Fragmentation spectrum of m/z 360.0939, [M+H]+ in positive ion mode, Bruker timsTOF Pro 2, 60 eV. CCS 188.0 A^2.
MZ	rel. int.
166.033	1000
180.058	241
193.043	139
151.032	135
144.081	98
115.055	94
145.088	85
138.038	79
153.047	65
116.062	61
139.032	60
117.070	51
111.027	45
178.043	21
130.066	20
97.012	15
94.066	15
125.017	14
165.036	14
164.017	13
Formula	C18H18ClN3OS
Smiles	Cc1sc2nc(CN3CCc4cc(Cl)ccc4C3)[nH]c(=O)c2c1C
Name	2-[(6-chloro-1,2,3,4-tetrahydroisoquinolin-2-yl)methyl]-5,6-dimethyl-3H,4H-thieno[2,3-d]pyrimidin-4-one
